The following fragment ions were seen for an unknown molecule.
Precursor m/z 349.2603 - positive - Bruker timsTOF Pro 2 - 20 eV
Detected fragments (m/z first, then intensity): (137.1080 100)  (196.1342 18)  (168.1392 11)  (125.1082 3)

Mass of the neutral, [M+H]+ basis: 349.2603 - 1.0073 = 348.2530 Da
14 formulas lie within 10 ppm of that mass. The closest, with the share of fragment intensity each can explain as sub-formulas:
C19H32N4O2 +1.4 ppm, 100%
C16H33FN4O3 -1.9 ppm, 100%
C12H29FN10O +5.9 ppm, 100%
Tied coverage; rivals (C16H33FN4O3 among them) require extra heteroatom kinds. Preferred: C19H32N4O2, +1.4 ppm, RDBE 6.
Fragment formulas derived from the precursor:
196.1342 C11H18NO2+, loss of C8H15N3
168.1392 C10H18NO+, loss of C9H15N3O
137.1080 C8H13N2+, loss of C11H20N2O2
Substructures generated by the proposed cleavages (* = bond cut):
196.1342 *C(=O)C(CC(C)C)N1CCCCC1=O
168.1392 *C(CC(C)C)N1CCCCC1=O
137.1080 *Cc1c(C)nn(CC)c1C
What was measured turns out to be CCn1nc(C)c(CNC(=O)C(CC(C)C)N2CCCCC2=O)c1C, i.e. C19H32N4O2.
